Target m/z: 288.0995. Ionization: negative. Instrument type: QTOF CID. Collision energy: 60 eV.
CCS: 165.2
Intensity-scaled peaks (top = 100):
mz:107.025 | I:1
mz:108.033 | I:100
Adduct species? [M-H]-
What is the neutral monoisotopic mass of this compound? 289.1063
Molecular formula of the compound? C14H15N3O4
Parent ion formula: C14H14N3O4-
Structure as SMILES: c1cc(C(=O)NCCC(=O)Nc2cccnc2OC)co1
